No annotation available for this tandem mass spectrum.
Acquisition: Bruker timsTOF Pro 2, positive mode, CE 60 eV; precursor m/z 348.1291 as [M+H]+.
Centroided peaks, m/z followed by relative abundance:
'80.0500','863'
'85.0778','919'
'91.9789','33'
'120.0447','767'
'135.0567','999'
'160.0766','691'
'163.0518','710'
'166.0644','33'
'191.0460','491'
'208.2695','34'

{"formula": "C15H17N5O5", "smiles": "Cc1occc1-c1cc(NC(=O)N2CCN(CC(N)=O)C(=O)C2)no1", "name": "4-(carbamoylmethyl)-N-[5-(2-methylfuran-3-yl)-1,2-oxazol-3-yl]-3-oxopiperazine-1-carboxamide"}
